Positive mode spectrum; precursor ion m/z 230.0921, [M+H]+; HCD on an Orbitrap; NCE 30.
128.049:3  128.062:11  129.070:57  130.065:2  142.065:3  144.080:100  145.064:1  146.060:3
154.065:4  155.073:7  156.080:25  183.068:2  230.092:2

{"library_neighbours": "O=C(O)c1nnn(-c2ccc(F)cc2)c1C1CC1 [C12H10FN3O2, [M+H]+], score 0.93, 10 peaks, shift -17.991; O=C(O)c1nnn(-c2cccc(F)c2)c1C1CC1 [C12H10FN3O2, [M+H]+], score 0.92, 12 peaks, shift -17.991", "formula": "C12H11N3O2", "rdbe": "9", "smiles": "C1CC1c1c(C(=O)O)nnn1-c1ccccc1"}
